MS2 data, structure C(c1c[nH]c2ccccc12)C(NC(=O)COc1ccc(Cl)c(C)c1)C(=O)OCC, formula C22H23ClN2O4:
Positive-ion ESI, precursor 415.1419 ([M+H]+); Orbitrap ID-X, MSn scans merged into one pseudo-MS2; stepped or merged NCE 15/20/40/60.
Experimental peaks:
S (over 30%) | 341.1048 [C19H18ClN2O2+]
M (5 to 30%) | 369.0998 [C20H18ClN2O3+] / 158.0839 [C10H10N2+] / 130.0650 [C9H8N+] / 144.0808 [C10H10N+] / 216.1018 [C13H14NO2+] / 170.0600 [C11H8NO+] / 171.0917 [C11H11N2+] / 155.0258 [C8H8ClO+] / 115.0541 [C9H7+] / 143.0729 [C10H9N+] / 154.0651 [C11H8N+] / 127.0309 [C7H8Cl+] / 200.0944 [C12H12N2O+] / 415.1423 [C22H24ClN2O4+] / 142.0651 [C10H8N+] / 91.0541 [C7H7+] / 174.0914 [C11H12NO+] / 183.0918 [C12H11N2+] / 153.0214
